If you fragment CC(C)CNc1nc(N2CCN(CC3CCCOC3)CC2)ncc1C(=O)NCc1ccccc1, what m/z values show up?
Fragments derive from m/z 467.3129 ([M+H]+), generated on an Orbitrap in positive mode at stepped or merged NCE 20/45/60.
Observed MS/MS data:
Product m/z,int,assignment
84.0807,22,C5H10N+
91.0543,38,C7H7+
142.1228,7,C8H16NO+
163.0617,10,
165.0774,7,
191.1294,16,C10H15N4+
216.1251,6,C11H14N5+
219.1245,97,C11H15N4O+
221.1402,12,C11H17N4O+
245.1402,8,C13H17N4O+
326.1983,100,C18H24N5O+
467.3128,64,C26H39N6O2+
